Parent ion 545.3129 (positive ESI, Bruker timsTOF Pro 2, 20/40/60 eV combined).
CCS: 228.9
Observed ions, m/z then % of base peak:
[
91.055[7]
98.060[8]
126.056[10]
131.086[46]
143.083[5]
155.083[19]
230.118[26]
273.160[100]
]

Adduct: [2M+H]+
Neutral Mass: 272.1525
Diagnostic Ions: 91.055 = benzyl/tropylium
Formula: C16H20N2O2
Rdbe: 8
Groups: amide, lactam, benzene ring
Name: 1-methyl-5-oxo-N-{[(1R,2R)-2-phenylcyclopropyl]methyl}pyrrolidine-3-carboxamide
Smiles: CN1CC(C(=O)NCC2CC2c2ccccc2)CC1=O
